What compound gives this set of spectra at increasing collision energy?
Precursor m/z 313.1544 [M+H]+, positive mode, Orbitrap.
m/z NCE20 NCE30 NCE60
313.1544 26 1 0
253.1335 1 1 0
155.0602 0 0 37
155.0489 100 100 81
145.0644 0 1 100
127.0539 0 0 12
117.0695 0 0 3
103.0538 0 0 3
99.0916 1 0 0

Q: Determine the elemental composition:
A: C18H20N2O3
Q: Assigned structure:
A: O=C(O)CCN1CCN(C(=O)c2cccc3ccccc23)CC1
